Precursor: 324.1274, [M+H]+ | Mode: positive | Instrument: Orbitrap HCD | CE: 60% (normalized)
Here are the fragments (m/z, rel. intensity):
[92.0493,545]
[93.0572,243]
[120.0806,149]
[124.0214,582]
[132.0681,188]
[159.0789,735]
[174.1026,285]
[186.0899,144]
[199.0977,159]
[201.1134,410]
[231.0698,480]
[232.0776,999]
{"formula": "C17H17N5S", "groups": "aniline nitrogen, thioether, benzene ring, pyridine", "smiles": "c12nnc(SCc3ccccn3)n1CCN2c1ccc(C)cc1"}
